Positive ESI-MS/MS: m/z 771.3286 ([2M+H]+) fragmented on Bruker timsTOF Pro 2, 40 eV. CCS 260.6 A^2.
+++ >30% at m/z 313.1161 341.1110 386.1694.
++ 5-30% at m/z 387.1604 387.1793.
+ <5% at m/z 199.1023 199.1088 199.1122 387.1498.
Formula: C18H22F3N3O3
Groups: amide, lactam, benzene ring, trifluoromethyl
Smiles: CC(NC(=O)C1CC(=O)N(Cc2cccc(C(F)(F)F)c2)C1)C(=O)N(C)C
Name: N,N-dimethyl-2-[(5-oxo-1-{[3-(trifluoromethyl)phenyl]methyl}pyrrolidin-3-yl)formamido]propanamide
